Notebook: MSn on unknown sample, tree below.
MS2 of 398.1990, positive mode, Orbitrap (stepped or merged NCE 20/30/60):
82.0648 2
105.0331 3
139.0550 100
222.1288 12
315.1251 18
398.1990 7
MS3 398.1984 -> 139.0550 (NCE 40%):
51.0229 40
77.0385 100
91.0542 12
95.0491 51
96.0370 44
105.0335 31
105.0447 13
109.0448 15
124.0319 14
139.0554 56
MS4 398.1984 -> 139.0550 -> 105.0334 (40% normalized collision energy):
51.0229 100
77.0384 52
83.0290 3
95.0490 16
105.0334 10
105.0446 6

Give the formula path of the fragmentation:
C21H25FN5O2+ -(C13H17N5O)-> C8H8FO+ -(CH3F)-> C7H5O+
ADDUCT	[M+H]+
FORMULA	C21H24FN5O2
SMILES	COc1ccc(CN2CCC(Oc3ncc(-c4cnn(C)c4)cn3)CC2)cc1F
